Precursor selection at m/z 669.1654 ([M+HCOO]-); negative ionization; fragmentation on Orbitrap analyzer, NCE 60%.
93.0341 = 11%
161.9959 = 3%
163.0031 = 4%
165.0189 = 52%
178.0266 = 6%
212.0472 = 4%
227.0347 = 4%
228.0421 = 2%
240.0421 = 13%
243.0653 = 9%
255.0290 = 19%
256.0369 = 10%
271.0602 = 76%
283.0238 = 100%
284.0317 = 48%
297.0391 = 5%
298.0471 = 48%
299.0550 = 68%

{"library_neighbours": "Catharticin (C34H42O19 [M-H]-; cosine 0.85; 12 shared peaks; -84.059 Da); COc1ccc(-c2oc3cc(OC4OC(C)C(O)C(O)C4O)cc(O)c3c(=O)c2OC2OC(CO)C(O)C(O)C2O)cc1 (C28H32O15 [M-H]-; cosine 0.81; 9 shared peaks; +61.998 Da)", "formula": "C28H32O16", "class": "Flavonoid glycosides", "smiles": "COc1cc(O)c2c(=O)c(OC3OC(CO)C(O)C(O)C3O)c(-c3ccc(OC4OC(CO)C(O)C(O)C4O)cc3)oc2c1", "name": "Complanatuside"}
